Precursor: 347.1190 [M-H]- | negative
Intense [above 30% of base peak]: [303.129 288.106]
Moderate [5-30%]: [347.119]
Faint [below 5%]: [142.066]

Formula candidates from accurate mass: C12H25FO8S (+2.5 ppm), C21H17FN2O2 (-3.2 ppm), C17H13FN8 (+4.5 ppm), C10H21N8O2PS (+4.9 ppm); 44 CHNOPSFCl formulas within 5 ppm
Chemical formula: C21H17FN2O2
Annotate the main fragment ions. 303.129 C20H16FN2-
Mass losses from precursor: CO2 (carbon dioxide) to 303.129
Based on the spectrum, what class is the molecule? Indoles and derivatives / Indolyl carboxylic acids and derivatives
Please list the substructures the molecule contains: carboxylic acid; benzene ring; pyridine; indole; aryl fluoride
Give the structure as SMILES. Cc1c(Cc2ccc3ccccc3n2)c2cc(F)ccc2n1CC(=O)O
Which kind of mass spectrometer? Orbitrap ID-X
Collision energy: merged NCE 20/30/60
